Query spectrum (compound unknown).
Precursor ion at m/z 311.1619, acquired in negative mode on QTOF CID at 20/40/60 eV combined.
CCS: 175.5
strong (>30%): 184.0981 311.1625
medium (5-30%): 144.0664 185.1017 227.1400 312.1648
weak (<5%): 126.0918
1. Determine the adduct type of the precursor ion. [M-H]-
2. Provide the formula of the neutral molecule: C15H24N2O5
3. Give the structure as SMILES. O=C(O)CC1CN(C(=O)CN2CCCCCCC2=O)CCO1
4. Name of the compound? 2-{4-[2-(2-oxoazocan-1-yl)acetyl]morpholin-2-yl}acetic acid
